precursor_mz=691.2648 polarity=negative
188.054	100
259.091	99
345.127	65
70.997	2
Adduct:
[2M-H]-
Anyone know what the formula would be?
C18H22N2O3S
Formula, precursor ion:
C36H43N4O6S2-
Enter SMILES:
CCN(CC(C)C(=O)O)C(=O)c1sc(Cc2ccccc2)nc1C
Title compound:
3-[1-(2-benzyl-4-methyl-1,3-thiazol-5-yl)-N-ethylformamido]-2-methylpropanoic acid
Instrument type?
Bruker timsTOF Pro 2
Which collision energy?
40 eV
Collision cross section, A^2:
257.3
